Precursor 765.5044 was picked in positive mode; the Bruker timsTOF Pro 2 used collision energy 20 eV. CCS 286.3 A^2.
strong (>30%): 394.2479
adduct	[2M+Na]+
neutral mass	371.2573
formula	C22H33N3O2
